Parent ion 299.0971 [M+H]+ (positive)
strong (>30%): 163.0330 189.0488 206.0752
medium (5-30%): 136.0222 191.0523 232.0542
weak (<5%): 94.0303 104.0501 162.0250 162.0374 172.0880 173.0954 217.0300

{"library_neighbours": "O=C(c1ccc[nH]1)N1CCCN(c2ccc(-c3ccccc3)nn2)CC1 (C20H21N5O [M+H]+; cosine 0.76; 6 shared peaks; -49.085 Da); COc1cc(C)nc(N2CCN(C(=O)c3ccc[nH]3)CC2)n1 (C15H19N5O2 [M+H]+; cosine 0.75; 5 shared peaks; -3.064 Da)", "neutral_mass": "298.0888", "formula": "C15H14N4OS", "fragments": "232.0542 C11H10N3OS+, 206.0752 C10H12N3S+, 189.0488 C10H9N2S+, 163.0330 C8H7N2S+, 162.0250 C8H6N2S+", "smiles": "CC(NC(=O)c1ccc[nH]1)c1nc(-c2cccnc2)cs1", "name": "N-{1-[4-(pyridin-3-yl)-1,3-thiazol-2-yl]ethyl}-1H-pyrrole-2-carboxamide", "instrument": "Bruker timsTOF Pro 2", "collision_energy": "40 eV", "ccs": "177.9"}
